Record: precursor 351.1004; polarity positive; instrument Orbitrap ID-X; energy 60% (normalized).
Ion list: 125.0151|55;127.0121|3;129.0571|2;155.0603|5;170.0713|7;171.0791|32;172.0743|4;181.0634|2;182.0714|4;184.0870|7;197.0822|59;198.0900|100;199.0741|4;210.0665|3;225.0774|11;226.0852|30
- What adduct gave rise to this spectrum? [M+H]+
- What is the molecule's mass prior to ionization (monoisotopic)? 350.0934
- Molecular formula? C19H15ClN4O
- Looking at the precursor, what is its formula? C19H16ClN4O+
- Main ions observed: 226.0852 C12H10N4O+, 225.0774 C12H9N4O+, 198.0900 C11H10N4+, 197.0822 C11H9N4+, 125.0151 C7H6Cl+
- Output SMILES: Nc1n[nH]c2cc(-c3ccc(=O)n(Cc4cccc(Cl)c4)c3)ccc12
